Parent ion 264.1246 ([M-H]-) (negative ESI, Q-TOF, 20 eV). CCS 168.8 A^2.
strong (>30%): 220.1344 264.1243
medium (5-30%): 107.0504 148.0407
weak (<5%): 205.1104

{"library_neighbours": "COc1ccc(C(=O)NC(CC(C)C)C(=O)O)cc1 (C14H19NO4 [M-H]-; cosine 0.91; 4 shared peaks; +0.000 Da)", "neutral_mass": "265.1314", "formula": "C14H19NO4", "smiles": "COc1ccc(C(=O)NC(C(=O)O)C(C)(C)C)cc1", "name": "2-[(4-methoxyphenyl)formamido]-3,3-dimethylbutanoic acid"}
